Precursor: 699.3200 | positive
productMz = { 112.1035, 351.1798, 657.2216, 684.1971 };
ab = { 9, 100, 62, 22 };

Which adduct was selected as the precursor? [2M+Na]+
Monoisotopic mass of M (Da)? 338.1642
MolecularFormula: C17H23FN2O4
Instrument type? Bruker timsTOF Pro 2
Energy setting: 20 eV
CCS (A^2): 234.5
